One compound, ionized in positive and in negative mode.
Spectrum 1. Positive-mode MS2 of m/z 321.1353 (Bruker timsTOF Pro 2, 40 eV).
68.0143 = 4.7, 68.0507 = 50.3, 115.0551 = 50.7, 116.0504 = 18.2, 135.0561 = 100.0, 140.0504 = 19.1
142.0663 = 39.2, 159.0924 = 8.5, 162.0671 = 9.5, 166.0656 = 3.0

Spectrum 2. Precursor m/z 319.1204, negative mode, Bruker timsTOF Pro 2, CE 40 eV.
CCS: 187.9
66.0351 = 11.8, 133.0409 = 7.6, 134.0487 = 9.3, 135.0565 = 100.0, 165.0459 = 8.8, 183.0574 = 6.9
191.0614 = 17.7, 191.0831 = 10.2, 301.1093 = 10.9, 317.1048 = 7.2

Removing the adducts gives 320.1280 from 321.1353 as [M+H]+, 320.1277 from 319.1204 as [M-H]-.
{"formula": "C18H16N4O2", "fragments": "from the [M-H]- precursor, 301.1093 C18H13N4O-; 165.0459 C11H5N2-; 135.0565 C7H7N2O-; 134.0487 C7H6N2O-; 66.0351 C4H4N-", "smiles": "N#Cc1cccc(C2(NC(=O)c3cc(=O)[nH]c(C4CC4)n3)CC2)c1", "name": "N-[1-(3-cyanophenyl)cyclopropyl]-2-cyclopropyl-6-oxo-1,6-dihydropyrimidine-4-carboxamide"}
